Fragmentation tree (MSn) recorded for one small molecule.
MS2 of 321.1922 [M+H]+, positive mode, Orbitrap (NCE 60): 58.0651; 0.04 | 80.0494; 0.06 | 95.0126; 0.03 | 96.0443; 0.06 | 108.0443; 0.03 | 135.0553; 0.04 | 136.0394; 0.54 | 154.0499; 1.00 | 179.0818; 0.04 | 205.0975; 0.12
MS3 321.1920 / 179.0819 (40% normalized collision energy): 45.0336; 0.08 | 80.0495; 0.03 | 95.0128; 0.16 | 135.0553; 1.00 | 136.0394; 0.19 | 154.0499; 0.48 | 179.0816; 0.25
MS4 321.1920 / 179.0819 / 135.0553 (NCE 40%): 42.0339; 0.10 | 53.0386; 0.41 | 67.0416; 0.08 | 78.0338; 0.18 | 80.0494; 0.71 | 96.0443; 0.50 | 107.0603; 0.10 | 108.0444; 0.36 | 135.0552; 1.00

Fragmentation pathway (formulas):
C16H25N4O3+, minus C7H14N2O gives C9H11N2O2+, minus C2H4O gives C7H7N2O+
What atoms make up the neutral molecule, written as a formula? C16H24N4O3
Proper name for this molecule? N-ethyl-2-[4-(1-methyl-2-oxo-1,2-dihydropyridine-3-carbonyl)-1,4-diazepan-1-yl]acetamide
Putative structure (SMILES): CCNC(=O)CN1CCCN(C(=O)c2cccn(C)c2=O)CC1
